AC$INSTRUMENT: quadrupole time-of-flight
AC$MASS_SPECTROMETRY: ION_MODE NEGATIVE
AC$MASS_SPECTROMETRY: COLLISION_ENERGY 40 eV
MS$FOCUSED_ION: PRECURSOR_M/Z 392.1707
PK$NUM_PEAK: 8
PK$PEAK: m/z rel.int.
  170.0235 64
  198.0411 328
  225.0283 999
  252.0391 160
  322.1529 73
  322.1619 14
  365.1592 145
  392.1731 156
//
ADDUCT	[M-H]-
NEUTRAL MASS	393.1776
FORMULA	C19H22F3N5O
RDBE	10
SMILES	O=C(Nc1cnn(-c2ccc(C(F)(F)F)cc2)c1)N1CCC2CNCC2CC1
